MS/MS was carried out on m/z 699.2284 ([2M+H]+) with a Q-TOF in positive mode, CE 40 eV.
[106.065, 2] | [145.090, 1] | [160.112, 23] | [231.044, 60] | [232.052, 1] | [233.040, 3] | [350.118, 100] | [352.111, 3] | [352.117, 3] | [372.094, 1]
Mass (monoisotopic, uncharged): 349.1096
Empirical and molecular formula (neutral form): C16H19N3O4S
Compound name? 5-(1,3-dimethyl-2,3,4,5-tetrahydro-1H-1,4-benzodiazepine-4-carbonyl)furan-2-sulfonamide
Annotated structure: CC1CN(C)c2ccccc2CN1C(=O)c1ccc(S(N)(=O)=O)o1
